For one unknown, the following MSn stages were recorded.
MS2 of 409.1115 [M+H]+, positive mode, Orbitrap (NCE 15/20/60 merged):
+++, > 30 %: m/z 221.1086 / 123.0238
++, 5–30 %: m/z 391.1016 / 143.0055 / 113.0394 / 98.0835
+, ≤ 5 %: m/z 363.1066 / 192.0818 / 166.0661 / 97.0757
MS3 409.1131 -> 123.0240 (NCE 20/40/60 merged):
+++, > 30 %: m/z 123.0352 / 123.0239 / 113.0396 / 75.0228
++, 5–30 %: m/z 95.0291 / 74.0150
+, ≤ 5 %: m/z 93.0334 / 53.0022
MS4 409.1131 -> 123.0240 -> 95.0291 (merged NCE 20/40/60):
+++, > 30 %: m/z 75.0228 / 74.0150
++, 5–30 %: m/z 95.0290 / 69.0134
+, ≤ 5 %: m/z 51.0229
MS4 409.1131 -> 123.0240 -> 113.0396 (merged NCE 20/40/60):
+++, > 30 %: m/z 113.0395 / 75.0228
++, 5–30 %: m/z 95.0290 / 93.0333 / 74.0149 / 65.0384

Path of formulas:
C20H20ClF2N2O3+ -(C13H16ClFN2O2)-> C7H4FO+ -(CO)-> C6H4F+
1. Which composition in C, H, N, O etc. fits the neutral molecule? C20H19ClF2N2O3
2. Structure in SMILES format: O=C(c1ccc(F)cc1)N1CCCN(C(=O)C(O)c2ccc(Cl)cc2F)CC1
